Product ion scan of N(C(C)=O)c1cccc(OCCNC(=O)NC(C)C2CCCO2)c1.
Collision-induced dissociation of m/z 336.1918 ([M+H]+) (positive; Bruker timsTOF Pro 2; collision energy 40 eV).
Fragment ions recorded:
"m/z","Intensität","Zuordnung"
"87.056","11","C3H7N2O+"
"98.097","10","C6H12N+"
"99.081","98","C6H11O+"
"110.060","43","C6H8NO+"
"116.107","44","C6H14NO+"
"152.071","100","C8H10NO2+"
"179.082","14","C9H11N2O2+"
"185.129","19","C9H17N2O2+"
Ion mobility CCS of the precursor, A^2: 173.6
